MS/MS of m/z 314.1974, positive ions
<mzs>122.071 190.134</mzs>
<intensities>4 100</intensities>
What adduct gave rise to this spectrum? [M+H]+
Molecular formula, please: C17H23N5O
Formula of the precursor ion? C17H24N5O+
Identify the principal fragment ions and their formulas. 190.134 C11H16N3+; 122.071 C6H8N3+
Annotation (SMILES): Cc1cc(N2CCC(COc3ncnc(C)c3C)CC2)ncn1
Which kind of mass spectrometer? Orbitrap ID-X
Which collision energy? 30% (normalized)
